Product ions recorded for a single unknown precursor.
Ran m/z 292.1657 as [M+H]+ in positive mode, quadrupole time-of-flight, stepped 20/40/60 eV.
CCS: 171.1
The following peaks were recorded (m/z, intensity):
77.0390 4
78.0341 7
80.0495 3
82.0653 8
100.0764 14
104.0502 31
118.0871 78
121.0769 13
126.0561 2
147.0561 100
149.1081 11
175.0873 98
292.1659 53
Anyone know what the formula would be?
C15H21N3O3
Structure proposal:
O=C(Nc1ccc(C2CCC2)cn1)N1CC(O)CC1CO
Annotated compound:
(2S,4S)-N-(5-cyclobutylpyridin-2-yl)-4-hydroxy-2-(hydroxymethyl)pyrrolidine-1-carboxamide
